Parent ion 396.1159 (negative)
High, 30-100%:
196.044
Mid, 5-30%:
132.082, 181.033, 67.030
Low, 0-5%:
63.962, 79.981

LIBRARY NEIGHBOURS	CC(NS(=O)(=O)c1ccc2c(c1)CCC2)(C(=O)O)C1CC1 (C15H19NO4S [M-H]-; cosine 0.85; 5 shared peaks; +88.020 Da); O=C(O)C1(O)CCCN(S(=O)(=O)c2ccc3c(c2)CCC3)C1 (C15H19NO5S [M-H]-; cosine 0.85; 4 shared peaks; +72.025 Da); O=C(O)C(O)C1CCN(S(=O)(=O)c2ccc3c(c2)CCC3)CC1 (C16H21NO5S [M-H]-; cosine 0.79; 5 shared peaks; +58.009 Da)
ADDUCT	[M+Cl]-
CANDIDATE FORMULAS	C9H25FN7O3PS (+1.0 ppm), C18H23N3O3S (+1.3 ppm), C16H25F2N3S2 (+1.9 ppm), C14H27F3NO2PS (+3.5 ppm); 39 CHNOPSFCl formulas within 5 ppm
FORMULA	C18H23N3O3S
FRAGMENTS	196.044 C9H10NO2S-, 181.033 C9H9O2S-, 132.082 C9H10N-, 79.981 H2NO2S-, 67.030 C3H3N2-, 63.962 O2S-
SMILES	O=S(=O)(NC1CC(Cn2cccn2)CC1O)c1cccc(C2CC2)c1
INSTRUMENT	Orbitrap ID-X
COLLISION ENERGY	NCE 60
